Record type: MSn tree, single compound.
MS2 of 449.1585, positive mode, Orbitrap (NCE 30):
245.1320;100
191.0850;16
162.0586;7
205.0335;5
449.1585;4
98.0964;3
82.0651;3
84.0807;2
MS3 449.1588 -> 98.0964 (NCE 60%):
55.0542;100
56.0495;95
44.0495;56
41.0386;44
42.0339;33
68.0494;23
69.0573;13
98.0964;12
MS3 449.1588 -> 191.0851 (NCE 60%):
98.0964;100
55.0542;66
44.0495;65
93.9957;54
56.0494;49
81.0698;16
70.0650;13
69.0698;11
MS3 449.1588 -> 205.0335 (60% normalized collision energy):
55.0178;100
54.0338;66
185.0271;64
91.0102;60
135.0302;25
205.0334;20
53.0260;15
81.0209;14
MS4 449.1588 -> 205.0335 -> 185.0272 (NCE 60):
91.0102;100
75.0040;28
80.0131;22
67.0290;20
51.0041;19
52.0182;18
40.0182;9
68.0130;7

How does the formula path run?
C17H24F3N6O3S+ -(C11H12F3N5O3S)-> C6H12N+
C17H24F3N6O3S+ -(C11H20N2O2S)-> C6H4F3N4O+ -(FH)-> C6H3F2N4O+
Precursor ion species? [M+H]+
Predicted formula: C17H23F3N6O3S
Putative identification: 1-{[3-({[3-(trifluoromethyl)-[1,2,4]triazolo[4,3-b]pyridazin-6-yl]oxy}methyl)pyrrolidin-1-yl]sulfonyl}azepane
Please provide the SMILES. O=S(=O)(N1CCCCCC1)N1CCC(COc2ccc3nnc(C(F)(F)F)n3n2)C1
